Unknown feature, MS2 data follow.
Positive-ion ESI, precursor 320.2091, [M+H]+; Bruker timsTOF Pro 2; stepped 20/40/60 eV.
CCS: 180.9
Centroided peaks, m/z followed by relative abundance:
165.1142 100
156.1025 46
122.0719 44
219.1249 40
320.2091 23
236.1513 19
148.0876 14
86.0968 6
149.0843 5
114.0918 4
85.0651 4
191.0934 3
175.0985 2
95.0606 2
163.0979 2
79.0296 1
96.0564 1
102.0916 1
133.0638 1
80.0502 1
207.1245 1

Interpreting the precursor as [M+H]+ gives M = 320.2091 - 1.0073, i.e. 319.2018 Da.
Within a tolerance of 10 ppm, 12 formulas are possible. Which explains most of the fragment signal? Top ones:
C13H26FN5O3 -0.5 ppm, 98%
C14H30N3O3P -2.1 ppm, 80%
C15H30ClN3O2 -2.6 ppm, 78%
C16H25N5O2 +3.1 ppm, 100%
Going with C16H25N5O2 here - most fragments fit it, +3.1 ppm off, RDBE 7.
Breaking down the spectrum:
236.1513 C11H18N5O+, loss of C5H8O
219.1249 C11H15N4O+, loss of C5H11NO
165.1142 C8H13N4+, loss of C8H13NO2
156.1025 C8H14NO2+, loss of C8H12N4
148.0876 C8H10N3+, loss of C8H16N2O2
122.0719 C6H8N3+, loss of C10H18N2O2
114.0918 C6H12NO+, loss of C10H14N4O
86.0968 C5H12N+, loss of C11H14N4O2
85.0651 C5H9O+, loss of C11H17N5O
Hence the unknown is CCC(C)C(=O)NCCC(=O)N1CCN(c2ncccn2)CC1, corresponding to C16H25N5O2.
